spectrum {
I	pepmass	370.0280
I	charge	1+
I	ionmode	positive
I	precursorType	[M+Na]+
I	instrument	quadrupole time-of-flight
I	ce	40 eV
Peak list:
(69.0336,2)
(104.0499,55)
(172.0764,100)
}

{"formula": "C17H14ClNO3S", "smiles": "c1ccccc1-c1nc(CS(=O)(=O)c2ccccc2Cl)c(C)o1"}
